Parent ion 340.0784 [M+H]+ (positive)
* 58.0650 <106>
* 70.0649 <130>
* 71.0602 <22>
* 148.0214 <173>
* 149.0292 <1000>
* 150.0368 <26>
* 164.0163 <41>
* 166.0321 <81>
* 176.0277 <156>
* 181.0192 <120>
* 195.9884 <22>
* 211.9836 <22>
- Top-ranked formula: C14H17N3O3S2
- What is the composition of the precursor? C14H18N3O3S2+
- Formula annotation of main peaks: 149.0292 C8H7NS+; 148.0214 C8H6NS+; 70.0649 C4H8N+; 58.0650 C3H8N+
- Structure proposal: CCC1C(=O)NCCN1S(=O)(=O)c1ccc2nc(C)sc2c1
- Instrument: Orbitrap ID-X
- Collision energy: 60% (normalized)
